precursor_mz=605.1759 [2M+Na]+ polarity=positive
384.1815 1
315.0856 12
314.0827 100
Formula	C15H17NO3S
Instrument	Bruker timsTOF Pro 2
Collision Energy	20/40/60 eV combined
Ccs	234.5
